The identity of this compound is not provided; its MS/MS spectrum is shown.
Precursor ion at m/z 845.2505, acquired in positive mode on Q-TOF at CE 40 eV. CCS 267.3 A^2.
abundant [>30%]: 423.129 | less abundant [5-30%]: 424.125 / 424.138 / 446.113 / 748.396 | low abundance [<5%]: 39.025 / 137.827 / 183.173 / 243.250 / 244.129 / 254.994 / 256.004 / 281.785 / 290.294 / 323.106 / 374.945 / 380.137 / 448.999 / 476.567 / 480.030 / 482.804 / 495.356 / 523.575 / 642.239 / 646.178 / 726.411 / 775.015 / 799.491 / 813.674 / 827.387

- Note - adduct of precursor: [2M+H]+
- What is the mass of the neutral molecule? 422.1213
- Precursor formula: C44H39F2N8O4S2+
- Molecular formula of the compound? C22H19FN4O2S
- What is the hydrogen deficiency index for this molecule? 15
- Functional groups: sulfonamide; benzene ring; aryl fluoride
- Compound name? N-{1-[(3-fluorophenyl)methyl]-5-methyl-1H-1,2,3-triazol-4-yl}-[1,1'-biphenyl]-3-sulfonamide
- Report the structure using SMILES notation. Cc1c(NS(=O)(=O)c2cccc(-c3ccccc3)c2)nnn1Cc1cccc(F)c1
